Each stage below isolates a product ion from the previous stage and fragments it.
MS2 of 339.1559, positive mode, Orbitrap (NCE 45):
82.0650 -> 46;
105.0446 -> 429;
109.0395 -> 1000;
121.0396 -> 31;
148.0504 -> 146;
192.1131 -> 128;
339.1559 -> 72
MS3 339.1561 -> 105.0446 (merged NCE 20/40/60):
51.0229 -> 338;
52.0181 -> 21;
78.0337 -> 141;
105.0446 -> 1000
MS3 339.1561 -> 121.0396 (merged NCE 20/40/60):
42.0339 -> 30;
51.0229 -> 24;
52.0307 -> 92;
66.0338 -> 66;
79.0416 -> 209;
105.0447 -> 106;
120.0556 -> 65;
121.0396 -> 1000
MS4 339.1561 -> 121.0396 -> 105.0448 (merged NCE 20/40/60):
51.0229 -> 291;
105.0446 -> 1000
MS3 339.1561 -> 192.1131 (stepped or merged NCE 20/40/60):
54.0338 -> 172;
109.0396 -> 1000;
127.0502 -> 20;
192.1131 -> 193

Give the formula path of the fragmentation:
C17H19N6O2+ -(C11H14N4O2)-> C6H5N2+
C17H19N6O2+ -(C11H14N4O)-> C6H5N2O+ -(O)-> C6H5N2+
C17H19N6O2+ -(C7H5N3O)-> C10H14N3O+
Q: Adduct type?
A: [M+H]+
Q: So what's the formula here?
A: C17H18N6O2
Q: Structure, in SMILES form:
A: Cn1nccc1C(=O)N1CCCCC1c1nc(-c2ccncc2)no1
Q: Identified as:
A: 4-{5-[1-(1-METHYL-1H-PYRAZOLE-5-CARBONYL)PIPERIDIN-2-YL]-1,2,4-OXADIAZOL-3-YL}PYRIDINE
